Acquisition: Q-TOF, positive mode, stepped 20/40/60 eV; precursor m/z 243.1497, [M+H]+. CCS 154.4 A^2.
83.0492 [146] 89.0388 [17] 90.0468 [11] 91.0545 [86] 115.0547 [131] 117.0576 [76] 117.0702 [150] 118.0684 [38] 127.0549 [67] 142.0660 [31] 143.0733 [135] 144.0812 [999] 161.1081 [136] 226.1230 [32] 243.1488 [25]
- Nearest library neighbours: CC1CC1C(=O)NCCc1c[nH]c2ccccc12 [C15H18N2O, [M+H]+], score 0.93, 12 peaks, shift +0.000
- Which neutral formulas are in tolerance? C15H18N2O (+2.1 ppm), C12H19FN2O2 (-2.6 ppm), C9H20F2N2O3 (-7.3 ppm); 8 CHNOPSFCl formulas within 10 ppm
- Formula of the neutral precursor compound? C15H18N2O
- Major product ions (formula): 161.1081 C10H13N2+; 144.0812 C10H10N+; 143.0733 C10H9N+; 127.0549 C10H7+; 117.0576 C8H7N+; 115.0547 C9H7+; 91.0545 C7H7+; 83.0492 C5H7O+
- Compound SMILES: CC1CC1C(=O)NCCc1ccc2[nH]ccc2c1
